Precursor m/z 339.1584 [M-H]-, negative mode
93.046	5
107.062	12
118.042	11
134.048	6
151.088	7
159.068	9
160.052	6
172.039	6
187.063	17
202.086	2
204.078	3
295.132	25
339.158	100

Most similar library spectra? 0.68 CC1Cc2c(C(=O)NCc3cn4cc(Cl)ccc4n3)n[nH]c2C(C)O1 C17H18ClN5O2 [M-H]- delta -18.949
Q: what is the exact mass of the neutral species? 340.1648
Empirical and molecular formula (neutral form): C17H20N6O2
Assign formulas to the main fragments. 295.132 C15H15N6O-; 187.063 C9H7N4O-; 107.062 C6H7N2-
What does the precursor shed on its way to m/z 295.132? C2H4O
What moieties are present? amide; pyridine; pyrazole
Top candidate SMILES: CC1Cc2c(C(=O)N(C)Cc3nnc4ccccn34)n[nH]c2C(C)O1
Instrument: Bruker timsTOF Pro 2
Collision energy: 20/40/60 eV combined
Collision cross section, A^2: 183.6
